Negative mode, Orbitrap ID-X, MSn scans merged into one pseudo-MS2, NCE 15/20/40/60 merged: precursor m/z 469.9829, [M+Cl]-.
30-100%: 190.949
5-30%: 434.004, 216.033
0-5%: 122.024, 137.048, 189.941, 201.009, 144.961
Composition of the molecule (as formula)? C17H19Cl2NO4S2. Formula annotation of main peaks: 216.033 C8H10NO4S-; 190.949 C7H5Cl2S-. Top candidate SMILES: COc1ccc(S(=O)(=O)NCCSCc2ccc(Cl)cc2Cl)cc1OC.
